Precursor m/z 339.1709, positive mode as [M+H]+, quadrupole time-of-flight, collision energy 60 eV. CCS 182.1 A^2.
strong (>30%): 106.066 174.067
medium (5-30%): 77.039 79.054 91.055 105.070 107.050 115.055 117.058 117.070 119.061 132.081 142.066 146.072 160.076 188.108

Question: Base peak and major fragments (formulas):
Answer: 106.066 C7H8N+; 79.054 C6H7+; 77.039 C6H5+
Question: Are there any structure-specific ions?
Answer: 91.055 = benzyl/tropylium, 77.039 = phenyl
Question: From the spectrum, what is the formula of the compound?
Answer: C20H22N2O3
Question: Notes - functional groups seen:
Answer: amide, phenol, benzene ring
Question: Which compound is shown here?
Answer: N-(3-{[2-(2-hydroxyphenyl)acetamido]methyl}phenyl)cyclobutanecarboxamide
Question: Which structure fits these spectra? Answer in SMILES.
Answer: Oc1ccccc1CC(=O)NCc1cccc(NC(=O)C2CCC2)c1
